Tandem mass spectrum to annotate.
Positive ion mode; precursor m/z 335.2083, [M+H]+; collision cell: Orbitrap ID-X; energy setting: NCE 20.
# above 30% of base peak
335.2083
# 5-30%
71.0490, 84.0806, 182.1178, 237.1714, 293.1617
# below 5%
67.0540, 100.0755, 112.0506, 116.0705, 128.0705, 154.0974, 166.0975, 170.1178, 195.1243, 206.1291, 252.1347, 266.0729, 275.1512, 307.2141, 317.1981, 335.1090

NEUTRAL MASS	334.2005
PRECURSOR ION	C17H27N4O3+
NEUTRAL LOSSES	C3H6 (propene) to 293.1617
FORMULA	C17H26N4O3
RDBE	7
SMILES	CCCOc1nccnc1NC1CCN(C(=O)C2CCCO2)CC1
NAME	N-[1-(OXOLANE-2-CARBONYL)PIPERIDIN-4-YL]-3-PROPOXYPYRAZIN-2-AMINE
